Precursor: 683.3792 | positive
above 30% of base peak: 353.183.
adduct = [2M+Na]+
neutral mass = 330.1943
formula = C19H26N2O3
fragments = 353.183 C19H26N2NaO3+
instrument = Bruker timsTOF Pro 2
collision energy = 40 eV
ccs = 258.3
